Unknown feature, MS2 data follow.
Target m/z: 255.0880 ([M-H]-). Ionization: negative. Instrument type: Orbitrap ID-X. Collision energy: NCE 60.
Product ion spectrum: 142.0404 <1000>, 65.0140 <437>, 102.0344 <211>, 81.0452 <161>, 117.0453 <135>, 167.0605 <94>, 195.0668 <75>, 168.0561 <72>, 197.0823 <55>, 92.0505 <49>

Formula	C13H12N4O2
Smiles	Cn1ccc(-c2nc3ccccc3n2CC(=O)O)n1
